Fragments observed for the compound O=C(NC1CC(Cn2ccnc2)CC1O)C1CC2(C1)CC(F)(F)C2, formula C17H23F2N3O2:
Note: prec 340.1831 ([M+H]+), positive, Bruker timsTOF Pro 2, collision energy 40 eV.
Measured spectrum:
#m/z (Th), Relative intensity
69.045, 38.0
77.038, 8.5
79.054, 20.8
91.054, 14.0
96.081, 100.0
97.065, 16.3
109.045, 14.2
111.061, 39.7
114.092, 20.2
131.067, 9.4
176.089, 36.2
340.183, 26.2
